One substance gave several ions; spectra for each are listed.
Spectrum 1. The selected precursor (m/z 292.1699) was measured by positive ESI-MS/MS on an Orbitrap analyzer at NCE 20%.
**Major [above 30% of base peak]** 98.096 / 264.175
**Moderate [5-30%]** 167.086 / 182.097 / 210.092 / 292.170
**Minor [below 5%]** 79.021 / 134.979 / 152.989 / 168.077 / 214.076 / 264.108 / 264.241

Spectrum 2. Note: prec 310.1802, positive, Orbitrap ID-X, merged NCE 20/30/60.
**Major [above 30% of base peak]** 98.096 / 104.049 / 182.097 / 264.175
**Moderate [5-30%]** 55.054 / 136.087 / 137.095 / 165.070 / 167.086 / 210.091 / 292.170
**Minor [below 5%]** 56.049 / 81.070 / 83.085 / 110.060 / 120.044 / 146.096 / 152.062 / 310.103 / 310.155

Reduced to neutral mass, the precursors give 309.1732 from 292.1699 as [M+H-H2O]+, 309.1729 from 310.1802 as [M+H]+.
{"formula": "C20H23NO2", "fragments": "from the [M+H]+ precursor, 264.175 C19H22N+; 182.097 C13H12N+; 104.049 C7H6N+; 98.096 C6H12N+; 55.054 C4H7+", "name": "Benzenamine, N-cyclohexyl-alpha-hydroxy-alpha-phenyl-", "smiles": "O=C(NC1CCCCC1)C(O)(c1ccccc1)c1ccccc1"}
